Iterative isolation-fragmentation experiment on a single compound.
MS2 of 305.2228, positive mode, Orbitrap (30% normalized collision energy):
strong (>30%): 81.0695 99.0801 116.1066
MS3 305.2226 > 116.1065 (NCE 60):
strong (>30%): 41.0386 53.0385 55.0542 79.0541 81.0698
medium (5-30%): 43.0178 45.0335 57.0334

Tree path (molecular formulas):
C18H29N2O2+ -(C12H15NO)-> C6H14NO+
Identify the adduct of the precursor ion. [M+H]+. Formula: C18H28N2O2. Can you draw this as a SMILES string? C1CC(NC(=O)NCC(C)(C)c2ccccc2C)CCCO1. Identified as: 3-[2-methyl-2-(2-methylphenyl)propyl]-1-(oxepan-4-yl)urea.
